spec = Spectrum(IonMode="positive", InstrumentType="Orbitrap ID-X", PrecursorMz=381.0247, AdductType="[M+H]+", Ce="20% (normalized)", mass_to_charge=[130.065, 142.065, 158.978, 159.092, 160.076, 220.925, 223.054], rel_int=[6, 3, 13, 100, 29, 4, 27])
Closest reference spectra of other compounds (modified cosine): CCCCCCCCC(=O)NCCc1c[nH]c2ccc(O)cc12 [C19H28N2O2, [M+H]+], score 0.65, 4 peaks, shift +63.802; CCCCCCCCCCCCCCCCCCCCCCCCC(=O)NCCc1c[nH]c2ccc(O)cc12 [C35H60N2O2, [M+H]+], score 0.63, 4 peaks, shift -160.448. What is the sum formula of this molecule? C15H13ClN4O2S2. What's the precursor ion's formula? C15H14ClN4O2S2+. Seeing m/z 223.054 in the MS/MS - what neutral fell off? C5H3ClN2S. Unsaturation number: 11. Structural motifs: primary amine, benzene ring, indole, imidazole, thiazole, aryl chloride. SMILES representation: NCCc1cn(S(=O)(=O)c2c(Cl)nc3sccn23)c2ccccc12.
